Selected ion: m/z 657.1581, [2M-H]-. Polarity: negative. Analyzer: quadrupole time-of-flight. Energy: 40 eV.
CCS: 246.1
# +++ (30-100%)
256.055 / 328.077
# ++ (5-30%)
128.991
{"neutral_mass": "329.0830", "formula": "C15H17ClFNO4", "smiles": "O=C(O)CCN(C(=O)c1ccc(Cl)cc1F)C1CCOCC1", "name": "3-[1-(4-chloro-2-fluorophenyl)-N-(oxan-4-yl)formamido]propanoic acid"}
